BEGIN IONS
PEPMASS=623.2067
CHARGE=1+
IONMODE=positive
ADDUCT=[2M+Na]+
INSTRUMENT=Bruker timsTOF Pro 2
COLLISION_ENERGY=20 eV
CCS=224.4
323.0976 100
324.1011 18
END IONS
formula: C14H15F3N2O2
